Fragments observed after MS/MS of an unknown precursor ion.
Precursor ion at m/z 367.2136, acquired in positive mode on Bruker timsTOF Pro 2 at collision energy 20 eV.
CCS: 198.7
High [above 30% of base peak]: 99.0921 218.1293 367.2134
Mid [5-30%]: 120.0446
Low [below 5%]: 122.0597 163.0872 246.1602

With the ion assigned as [M+H]+, the free molecule has mass 367.2136 - 1.0073 = 366.2063.
Formula: C21H26N4O2, +2.0 ppm, RDBE 11 (one of 42 candidates at 10 ppm).
Annotated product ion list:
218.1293 C12H16N3O+, loss of C9H11NO
120.0446 C7H6NO+, loss of C14H21N3O
99.0921 C5H11N2+, loss of C16H16N2O2
Bond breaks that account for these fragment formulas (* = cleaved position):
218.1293 *CN1CCN(C(=O)c2ccc(C)nc2)CC1
120.0446 *C(=O)c1ccc(C)nc1
99.0921 *CN1CCN(*)CC1
This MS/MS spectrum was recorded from Cc1ccc(C(=O)N2CCN(CC(=O)Nc3c(C)cccc3C)CC2)cn1, which has the formula C21H26N4O2.
